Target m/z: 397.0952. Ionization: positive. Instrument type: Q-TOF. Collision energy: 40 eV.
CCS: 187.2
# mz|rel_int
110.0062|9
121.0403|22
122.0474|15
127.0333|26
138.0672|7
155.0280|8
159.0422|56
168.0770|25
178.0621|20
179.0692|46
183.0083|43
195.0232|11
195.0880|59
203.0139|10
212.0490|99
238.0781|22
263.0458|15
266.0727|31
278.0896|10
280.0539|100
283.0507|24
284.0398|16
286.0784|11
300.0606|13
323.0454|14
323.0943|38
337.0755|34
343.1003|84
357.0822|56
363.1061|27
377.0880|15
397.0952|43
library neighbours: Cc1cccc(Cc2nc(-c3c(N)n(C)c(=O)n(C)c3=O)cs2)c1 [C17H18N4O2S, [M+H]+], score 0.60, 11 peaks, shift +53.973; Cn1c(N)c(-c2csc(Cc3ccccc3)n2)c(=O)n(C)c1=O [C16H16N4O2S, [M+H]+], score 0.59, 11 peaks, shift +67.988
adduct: [M+H]+
candidate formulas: C17H15F3N4O2S (+2.9 ppm), C16H17ClF4N2O3 (+3.9 ppm), C21H20Cl2F2O (+5.0 ppm), C14H19F3N4O2S2 (-5.6 ppm); 216 CHNOPSFCl formulas within 10 ppm
formula: C17H15F3N4O2S
fragments: 377.0880 C17H15F2N4O2S+, 357.0822 C17H14FN4O2S+, 337.0755 C17H13N4O2S+, 280.0539 C15H10N3OS+, 159.0422 C8H6F3+
groups: benzene ring; thiazole; pyrimidine; trifluoromethyl
smiles: FC(F)(F)c1cccc(Cc2nc(-c3c(N)n(C)c(=O)n(C)c3=O)cs2)c1
